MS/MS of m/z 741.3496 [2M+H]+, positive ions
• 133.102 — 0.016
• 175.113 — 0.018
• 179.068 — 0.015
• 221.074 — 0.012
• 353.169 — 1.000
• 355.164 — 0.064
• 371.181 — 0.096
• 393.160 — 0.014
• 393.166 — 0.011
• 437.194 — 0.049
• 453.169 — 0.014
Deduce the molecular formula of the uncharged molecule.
C21H26N2O2S
Fragment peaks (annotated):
353.169 C21H25N2OS+
Resolved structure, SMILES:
N#Cc1c(NC(=O)CC23CC4CC(CC(O)(C4)C2)C3)sc2c1CCCC2
Instrument:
Bruker timsTOF Pro 2
Which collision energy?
40 eV
Collision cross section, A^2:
270.4
